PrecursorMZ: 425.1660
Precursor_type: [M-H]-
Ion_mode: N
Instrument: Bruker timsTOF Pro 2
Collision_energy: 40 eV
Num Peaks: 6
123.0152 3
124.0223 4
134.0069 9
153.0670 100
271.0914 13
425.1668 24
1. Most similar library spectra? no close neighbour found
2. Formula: C22H26N4O3S
3. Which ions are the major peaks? 271.0914 C15H15N2OS-; 153.0670 C7H9N2O2-; 134.0069 C7H4NS-
4. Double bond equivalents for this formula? 12
5. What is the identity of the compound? 3-{4-[2-(1,3-benzothiazol-2-yl)pyrrolidin-1-yl]-4-oxobutyl}-1,3-diazaspiro[4.4]nonane-2,4-dione
6. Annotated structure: O=C1NC2(CCCC2)C(=O)N1CCCC(=O)N1CCCC1c1nc2ccccc2s1
